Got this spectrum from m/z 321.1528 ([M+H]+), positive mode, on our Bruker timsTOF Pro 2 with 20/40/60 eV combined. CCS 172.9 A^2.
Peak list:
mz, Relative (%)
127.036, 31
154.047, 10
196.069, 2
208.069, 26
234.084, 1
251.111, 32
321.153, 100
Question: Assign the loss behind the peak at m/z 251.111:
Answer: C4H6O
Question: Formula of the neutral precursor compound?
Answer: C16H18F2N4O
Question: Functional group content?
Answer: amide, benzene ring, aryl fluoride
Question: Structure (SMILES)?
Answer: CC(C)C(=O)N1CCn2c(Cc3c(F)cccc3F)nnc2C1
